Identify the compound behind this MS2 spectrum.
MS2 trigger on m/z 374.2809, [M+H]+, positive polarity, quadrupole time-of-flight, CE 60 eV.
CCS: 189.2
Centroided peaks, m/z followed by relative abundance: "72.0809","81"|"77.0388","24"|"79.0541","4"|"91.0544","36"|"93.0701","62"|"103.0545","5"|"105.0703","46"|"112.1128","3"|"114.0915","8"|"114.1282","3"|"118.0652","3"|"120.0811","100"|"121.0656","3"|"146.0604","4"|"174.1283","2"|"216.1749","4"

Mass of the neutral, [M+H]+ basis: 374.2809 - 1.0073 = 373.2736 Da
Candidate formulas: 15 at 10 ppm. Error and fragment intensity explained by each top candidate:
C22H35N3O2 +1.9 ppm, 100%
C27H35N -8.9 ppm, 96%
C18H31N9 +9.1 ppm, 96%
m/z 114.0915 fits C6H12NO+ from C22H35N3O2 but has no sub-formula in C27H35N.
In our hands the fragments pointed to C22H35N3O2: +1.9 ppm, RDBE 7.
Proposed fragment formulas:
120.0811 C8H10N+, loss of C14H26N2O2
105.0703 C8H9+, loss of C14H27N3O2
93.0701 C7H9+, loss of C15H27N3O2
91.0544 C7H7+, loss of C15H29N3O2; benzyl/tropylium
72.0809 C4H10N+, loss of C18H26N2O2; valine immonium
Fragments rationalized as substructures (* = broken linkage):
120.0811 *Cc1ccccc1CN*
105.0703 *Cc1ccccc1C*
72.0809 *NC(*)C(C)C
Assigned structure CC(=O)NC(C(=O)NCc1ccccc1CN1CC(C)CC(C)C1)C(C)C; molecular formula C22H35N3O2.
A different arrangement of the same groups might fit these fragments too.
